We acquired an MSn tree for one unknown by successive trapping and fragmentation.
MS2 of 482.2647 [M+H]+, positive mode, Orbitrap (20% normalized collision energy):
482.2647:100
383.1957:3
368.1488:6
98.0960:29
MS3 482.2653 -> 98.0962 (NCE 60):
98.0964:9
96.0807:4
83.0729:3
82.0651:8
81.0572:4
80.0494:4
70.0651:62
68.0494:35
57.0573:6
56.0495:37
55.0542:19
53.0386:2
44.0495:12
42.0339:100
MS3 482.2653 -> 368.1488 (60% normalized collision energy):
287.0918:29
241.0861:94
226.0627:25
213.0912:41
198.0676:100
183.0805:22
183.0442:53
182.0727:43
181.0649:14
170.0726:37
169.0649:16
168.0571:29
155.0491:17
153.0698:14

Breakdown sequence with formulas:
C27H36N3O5+ -(C21H24N2O5)-> C6H12N+
C27H36N3O5+ -(C6H14N2)-> C21H22NO5+
Formula: C27H35N3O5. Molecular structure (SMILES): CCC(=O)N1CCOc2c(cc(-c3cc(OC)cc(OC)c3)cc2C(=O)NC2CCCN(C)C2)C1.
